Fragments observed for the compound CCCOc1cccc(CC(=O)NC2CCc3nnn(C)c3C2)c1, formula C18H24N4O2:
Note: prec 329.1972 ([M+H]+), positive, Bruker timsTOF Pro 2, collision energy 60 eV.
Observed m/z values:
mass/charge	Relative	Ion
149.097	3	C10H13O+
136.088	100	C7H10N3+
108.081	11	C7H10N+
107.050	14	C7H7O+
106.066	13	C7H8N+
97.077	2
93.058	51	C6H7N+
92.050	8	C6H6N+
79.055	8	C6H7+
77.039	14	C6H5+
CCS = 171.4
